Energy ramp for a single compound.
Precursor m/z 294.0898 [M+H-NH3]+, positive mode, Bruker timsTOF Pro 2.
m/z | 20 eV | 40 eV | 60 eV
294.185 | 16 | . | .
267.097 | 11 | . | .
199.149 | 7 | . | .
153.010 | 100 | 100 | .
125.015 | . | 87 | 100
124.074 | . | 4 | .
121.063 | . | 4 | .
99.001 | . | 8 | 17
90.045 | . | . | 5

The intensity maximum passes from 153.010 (C8H6ClO+) at low energy to 125.015 (C7H6Cl+) at high energy.
fragments: 153.010 C8H6ClO+; 125.015 C7H6Cl+
formula: C15H19ClN2O3
smiles: COCC1(C(N)=O)CCCN1C(=O)c1cc(Cl)ccc1C
